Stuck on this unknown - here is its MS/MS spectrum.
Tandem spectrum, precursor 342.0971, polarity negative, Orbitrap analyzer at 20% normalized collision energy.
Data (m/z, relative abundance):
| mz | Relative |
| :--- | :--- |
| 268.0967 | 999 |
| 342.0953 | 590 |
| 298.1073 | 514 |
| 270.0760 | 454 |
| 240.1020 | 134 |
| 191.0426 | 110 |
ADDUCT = [M-H]-
FORMULA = C18H17NO6
GROUPS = carboxylic acid, ester, methoxy, benzene ring
SMILES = COC(=O)c1cc(-c2cc3c(cc2C(=O)O)OCO3)n2c1CCCC2
